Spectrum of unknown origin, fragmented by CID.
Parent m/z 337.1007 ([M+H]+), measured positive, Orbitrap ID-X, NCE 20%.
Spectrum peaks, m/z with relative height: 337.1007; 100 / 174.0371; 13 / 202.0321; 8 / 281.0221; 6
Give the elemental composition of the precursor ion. C19H17N2O2S+. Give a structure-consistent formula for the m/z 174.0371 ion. C10H8NS+. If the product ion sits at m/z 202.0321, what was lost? C8H9NO. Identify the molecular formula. C19H16N2O2S. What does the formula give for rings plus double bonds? 13. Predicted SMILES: n1cccc2cccc(SCC(=O)c3ccc(NC(C)=O)cc3)c12.
